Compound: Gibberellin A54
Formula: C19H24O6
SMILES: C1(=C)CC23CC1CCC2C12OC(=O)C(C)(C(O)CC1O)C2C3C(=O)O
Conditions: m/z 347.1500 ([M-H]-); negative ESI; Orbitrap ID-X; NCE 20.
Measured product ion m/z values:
strong (>30%): 241.1592 [C17H21O-] 329.1379 [C19H21O5-] 347.1480 [C19H23O6-]
medium (5-30%): 221.1330 [C17H17-] 223.1489 [C17H19-] 237.1279 [C17H17O-] 303.1224 [C17H19O5-]
weak (<5%): 215.1441 [C15H19O-] 255.1021 [C16H15O3-] 285.1484 [C18H21O3-] 303.1591 [C18H23O4-]
